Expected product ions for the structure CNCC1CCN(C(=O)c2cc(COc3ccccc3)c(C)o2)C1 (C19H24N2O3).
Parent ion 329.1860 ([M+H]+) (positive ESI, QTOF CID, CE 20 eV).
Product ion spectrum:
82.065:3 C5H8N+
95.049:4 C6H7O+
141.103:100 C7H13N2O+
215.070:11 C13H11O3+
235.145:13 C13H19N2O2+
329.186:96 C19H25N2O3+
